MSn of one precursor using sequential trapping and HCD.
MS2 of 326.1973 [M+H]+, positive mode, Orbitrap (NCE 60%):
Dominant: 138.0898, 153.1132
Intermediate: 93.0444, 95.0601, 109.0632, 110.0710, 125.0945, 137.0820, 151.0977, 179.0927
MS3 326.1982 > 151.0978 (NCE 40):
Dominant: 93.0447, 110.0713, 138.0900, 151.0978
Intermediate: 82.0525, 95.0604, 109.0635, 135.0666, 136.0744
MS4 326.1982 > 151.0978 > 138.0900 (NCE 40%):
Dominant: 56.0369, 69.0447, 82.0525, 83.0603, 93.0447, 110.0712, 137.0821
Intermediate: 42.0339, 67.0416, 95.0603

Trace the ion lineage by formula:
C18H24N5O+ -(C11H13NO)-> C7H11N4+ -(CH)-> C6H10N4+
Question: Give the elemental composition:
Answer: C18H23N5O
Question: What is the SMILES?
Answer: Cc1cc(NC(=O)NC2Cc3ccccc3C2C)c(N(C)C)nn1
